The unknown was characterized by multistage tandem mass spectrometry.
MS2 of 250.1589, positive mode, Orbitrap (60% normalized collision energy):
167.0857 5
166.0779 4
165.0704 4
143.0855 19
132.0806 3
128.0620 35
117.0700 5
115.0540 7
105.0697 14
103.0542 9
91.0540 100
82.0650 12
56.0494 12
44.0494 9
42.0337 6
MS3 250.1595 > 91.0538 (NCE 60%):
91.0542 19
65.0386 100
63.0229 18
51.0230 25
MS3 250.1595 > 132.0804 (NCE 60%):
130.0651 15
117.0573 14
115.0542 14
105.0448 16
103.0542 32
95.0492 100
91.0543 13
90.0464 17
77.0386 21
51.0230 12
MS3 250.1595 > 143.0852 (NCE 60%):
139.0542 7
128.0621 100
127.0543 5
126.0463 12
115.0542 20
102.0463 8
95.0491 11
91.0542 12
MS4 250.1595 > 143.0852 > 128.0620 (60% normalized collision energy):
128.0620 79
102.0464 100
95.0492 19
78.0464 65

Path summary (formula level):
C18H20N+ -(C11H13N)-> C7H7+
C18H20N+ -(C9H10)-> C9H10N+
C18H20N+ -(C7H9N)-> C11H11+ -(CH3)-> C10H8+
Question: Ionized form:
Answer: [M+H-H2O]+
Question: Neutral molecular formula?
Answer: C18H21NO
Question: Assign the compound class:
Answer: Diphenylmethanes
Question: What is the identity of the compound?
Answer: Azacyclonol
Question: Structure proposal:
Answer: OC(c1ccccc1)(c1ccccc1)C1CCNCC1
